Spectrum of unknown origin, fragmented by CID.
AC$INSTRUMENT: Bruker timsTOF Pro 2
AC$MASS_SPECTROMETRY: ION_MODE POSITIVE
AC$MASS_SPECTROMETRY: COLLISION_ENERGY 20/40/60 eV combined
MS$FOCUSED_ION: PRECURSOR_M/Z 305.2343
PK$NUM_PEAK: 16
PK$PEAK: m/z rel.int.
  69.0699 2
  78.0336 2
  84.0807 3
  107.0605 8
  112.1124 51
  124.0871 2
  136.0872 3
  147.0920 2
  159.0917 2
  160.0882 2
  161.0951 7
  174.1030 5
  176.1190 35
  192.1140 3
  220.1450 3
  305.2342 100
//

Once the [M+H]+ adduct is accounted for, M = 305.2343 - 1.0073 = 304.2270 Da.
8 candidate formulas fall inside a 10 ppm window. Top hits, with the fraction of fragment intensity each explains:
C14H29FN4O2 -1.4 ppm, 46%
C17H28N4O +2.3 ppm, 97%
C15H33N2O2P -3.1 ppm, 43%
C16H33ClN2O -3.7 ppm, 43%
C10H25FN10 +7.4 ppm, 51%
Of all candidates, C17H28N4O explains the product ions best (+2.3 ppm, RDBE 6).
Major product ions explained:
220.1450 C12H18N3O+, loss of piperidine (C5H11N)
176.1190 C10H14N3+, loss of C7H15NO
174.1030 C10H12N3+, loss of C7H17NO
136.0872 C7H10N3+, loss of C10H19NO
112.1124 C7H14N+, loss of C10H15N3O
107.0605 C6H7N2+, loss of C11H22N2O
84.0807 C5H10N+, loss of C12H19N3O; tetrahydropyridinium (piperidine type)
Output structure Cc1cc(C)nc(N2CCC(OCCN3CCCCC3)C2)n1, formula C17H28N4O.
